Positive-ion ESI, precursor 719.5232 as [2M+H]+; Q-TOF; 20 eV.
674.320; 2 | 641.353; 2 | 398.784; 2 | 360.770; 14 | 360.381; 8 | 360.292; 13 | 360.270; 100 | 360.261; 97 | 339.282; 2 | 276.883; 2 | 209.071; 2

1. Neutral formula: C21H33N3O2
2. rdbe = 7
3. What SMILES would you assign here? CCC1(CO)CCCN1C(=O)NCC1CCN(Cc2ccccc2)CC1
